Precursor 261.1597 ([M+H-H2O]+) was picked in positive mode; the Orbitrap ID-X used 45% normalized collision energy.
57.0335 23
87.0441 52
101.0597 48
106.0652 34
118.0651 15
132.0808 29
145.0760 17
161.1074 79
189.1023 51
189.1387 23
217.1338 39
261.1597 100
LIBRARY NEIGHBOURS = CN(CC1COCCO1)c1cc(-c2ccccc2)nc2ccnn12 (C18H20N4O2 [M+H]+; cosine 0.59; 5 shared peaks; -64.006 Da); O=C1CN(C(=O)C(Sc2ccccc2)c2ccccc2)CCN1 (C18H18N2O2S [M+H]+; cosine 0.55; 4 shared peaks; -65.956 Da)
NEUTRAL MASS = 278.1630
CANDIDATE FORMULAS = C15H22N2O3 (-0.2 ppm), C8H22N8OS (-2.7 ppm), C9H23N6O2P (+3.5 ppm); 6 CHNOPSFCl formulas within 5 ppm
FORMULA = C15H22N2O3
SMILES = CCNCc1ccccc1NC(=O)C1OCCOC1C
